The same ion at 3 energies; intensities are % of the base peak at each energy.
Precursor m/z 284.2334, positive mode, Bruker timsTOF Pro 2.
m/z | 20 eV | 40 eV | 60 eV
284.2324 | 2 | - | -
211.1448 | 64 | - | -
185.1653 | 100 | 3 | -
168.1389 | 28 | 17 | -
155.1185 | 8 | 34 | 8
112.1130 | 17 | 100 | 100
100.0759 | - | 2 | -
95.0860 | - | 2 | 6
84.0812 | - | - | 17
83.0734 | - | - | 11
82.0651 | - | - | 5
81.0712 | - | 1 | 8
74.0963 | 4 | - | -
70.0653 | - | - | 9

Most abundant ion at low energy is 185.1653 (C10H21N2O+); at high energy it is 112.1130 (C7H14N+).
- Which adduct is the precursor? [M+H]+
- Chemical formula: C15H29N3O2
- Assigned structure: CCC(=O)N1CCCC(C(C)NC(=O)NC(C)(C)C)C1
